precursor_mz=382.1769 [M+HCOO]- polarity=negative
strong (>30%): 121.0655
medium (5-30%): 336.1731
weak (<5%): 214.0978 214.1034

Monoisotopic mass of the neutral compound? 337.1802. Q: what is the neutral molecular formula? C17H24FN3O3. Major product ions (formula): 336.1731 C17H23FN3O3-; 121.0655 C8H9O-. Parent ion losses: CH2O2 (formic acid from the adduct) to 336.1731. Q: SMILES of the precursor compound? Cc1cccc(C)c1OCCNC(=O)CN1CC(F)CC1C(N)=O. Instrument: Bruker timsTOF Pro 2. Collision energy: 20 eV. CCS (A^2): 201.1.
